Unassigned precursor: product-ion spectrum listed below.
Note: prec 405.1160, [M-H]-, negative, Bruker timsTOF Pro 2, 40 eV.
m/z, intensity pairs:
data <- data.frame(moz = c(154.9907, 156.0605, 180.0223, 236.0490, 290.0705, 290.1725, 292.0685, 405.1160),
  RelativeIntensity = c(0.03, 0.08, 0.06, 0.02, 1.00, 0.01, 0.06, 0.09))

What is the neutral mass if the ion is [M-H]-? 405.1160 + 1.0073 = 406.1233 Da.
Formula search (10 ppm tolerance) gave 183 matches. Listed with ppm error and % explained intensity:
C19H23ClN4O2S +0.6 ppm, 100%
C18H23N4O3PS +1.1 ppm, 100%
C12H23ClN10S2 -1.1 ppm, 100%
C15H24FN4O4PS -1.8 ppm, 100%
In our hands C19H23ClN4O2S and C12H23ClN10S2 covered the product ions equally; we went with C19H23ClN4O2S (+0.6 ppm, RDBE 10).
Here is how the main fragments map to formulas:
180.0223 C9H7ClNO-, loss of C10H15N3OS
156.0605 C6H10N3S-, loss of C13H12ClNO2
Putative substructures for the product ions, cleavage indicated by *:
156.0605 *Nc1nnc(CC(C)C)s1
Conclusion: 1-(4-chlorobenzoyl)-N-[5-(2-methylpropyl)-1,3,4-thiadiazol-2-yl]piperidine-3-carboxamide, C19H23ClN4O2S, C(=O)(Nc1nnc(CC(C)C)s1)C1CCCN(C(=O)c2ccc(Cl)cc2)C1.
